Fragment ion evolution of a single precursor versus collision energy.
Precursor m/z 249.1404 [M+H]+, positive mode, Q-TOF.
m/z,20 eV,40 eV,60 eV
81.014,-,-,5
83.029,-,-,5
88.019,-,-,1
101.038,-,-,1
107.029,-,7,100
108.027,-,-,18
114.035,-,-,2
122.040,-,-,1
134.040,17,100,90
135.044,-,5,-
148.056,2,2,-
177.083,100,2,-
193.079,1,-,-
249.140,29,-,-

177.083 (C10H10FN2+) dominates at low energy and 107.029 (C7H4F+) at high energy.
For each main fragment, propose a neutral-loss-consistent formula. 177.083 C10H10FN2+; 134.040 C8H5FN+; 107.029 C7H4F+
So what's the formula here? C14H17FN2O
Top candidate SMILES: CC1(C)COCCN1Cc1cc(C#N)ccc1F
